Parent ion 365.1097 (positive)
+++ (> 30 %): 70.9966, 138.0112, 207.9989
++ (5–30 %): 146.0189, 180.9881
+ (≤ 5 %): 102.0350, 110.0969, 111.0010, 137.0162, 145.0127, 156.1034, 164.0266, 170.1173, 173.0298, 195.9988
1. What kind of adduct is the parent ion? [M+H]+
2. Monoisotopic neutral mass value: 364.1012
3. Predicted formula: C18H21ClN2O2S
4. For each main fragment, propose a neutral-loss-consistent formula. 207.9989 C10H7ClNS+, 173.0298 C10H7NS+, 111.0010 C4H3N2S+
5. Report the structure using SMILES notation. CC1CCC(C(=O)O)C(C)N1Cc1csc(-c2ccc(Cl)cc2)n1
6. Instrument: Bruker timsTOF Pro 2
7. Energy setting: 60 eV
8. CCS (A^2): 185.5
